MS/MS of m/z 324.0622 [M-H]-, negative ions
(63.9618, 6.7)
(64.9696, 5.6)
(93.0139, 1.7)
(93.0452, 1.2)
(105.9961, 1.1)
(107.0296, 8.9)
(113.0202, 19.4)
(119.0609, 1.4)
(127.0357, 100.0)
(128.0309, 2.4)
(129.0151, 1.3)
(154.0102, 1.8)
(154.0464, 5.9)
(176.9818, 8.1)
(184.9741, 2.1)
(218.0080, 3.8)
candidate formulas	C14H13F2N3O2S (-0.5 ppm), C19H16ClNS (+0.9 ppm), C9H13F6N3OS (+3.5 ppm), C11H14F3N3O3S (-4.1 ppm), C15H14F2NO3P (+4.7 ppm); 36 CHNOPSFCl formulas within 5 ppm
formula	C14H13F2N3O2S
fragments	113.0202 C6H3F2-; 64.9696 HO2S-; 63.9618 O2S-
rdbe	9
smiles	O=S(=O)(NC1CN(c2ccccn2)C1)c1cc(F)cc(F)c1
instrument	Orbitrap ID-X
collision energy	NCE 60
